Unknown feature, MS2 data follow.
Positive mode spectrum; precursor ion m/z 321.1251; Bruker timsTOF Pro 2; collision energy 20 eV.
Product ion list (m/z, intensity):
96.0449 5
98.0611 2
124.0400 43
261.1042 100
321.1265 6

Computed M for [M+H]+: 321.1251 - 1.0073 = 320.1178
Elemental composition C16H17FN2O4 (+1.8 ppm, RDBE 9), picked from 57 formulas within 10 ppm.
Which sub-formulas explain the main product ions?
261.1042 C14H14FN2O2+, loss of C2H4O2
96.0449 C5H6NO+, loss of C11H12FNO3
Annotation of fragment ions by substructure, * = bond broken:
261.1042 *C(Cc1ccc(F)cc1)NC(=O)c1oc(C)nc1C
96.0449 *c1oc(C)nc1C
The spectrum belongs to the C16H17FN2O4 compound COC(=O)C(Cc1ccc(F)cc1)NC(=O)c1oc(C)nc1C.
